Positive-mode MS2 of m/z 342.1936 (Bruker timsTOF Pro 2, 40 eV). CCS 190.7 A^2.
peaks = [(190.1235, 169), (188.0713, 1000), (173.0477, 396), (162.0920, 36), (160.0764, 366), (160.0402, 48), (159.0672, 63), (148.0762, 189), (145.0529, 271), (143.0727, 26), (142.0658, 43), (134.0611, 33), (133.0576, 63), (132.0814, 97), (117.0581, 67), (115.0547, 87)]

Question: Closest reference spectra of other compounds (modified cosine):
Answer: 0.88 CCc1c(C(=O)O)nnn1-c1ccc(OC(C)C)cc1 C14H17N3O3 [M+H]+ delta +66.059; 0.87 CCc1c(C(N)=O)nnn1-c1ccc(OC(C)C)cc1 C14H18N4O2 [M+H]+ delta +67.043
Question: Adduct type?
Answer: [M+H]+
Question: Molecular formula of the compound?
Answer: C18H23N5O2
Question: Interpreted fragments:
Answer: 173.0477 C8H5N4O+, 159.0672 C8H7N4+, 115.0547 C9H7+
Question: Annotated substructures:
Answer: amide, nitrile, benzene ring
Question: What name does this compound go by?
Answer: N-(2-cyano-2-methylethyl)-5-ethyl-1-[4-(propan-2-yloxy)phenyl]-1H-1,2,3-triazole-4-carboxamide
Question: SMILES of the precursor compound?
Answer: CCc1c(C(=O)NCC(C)C#N)nnn1-c1ccc(OC(C)C)cc1
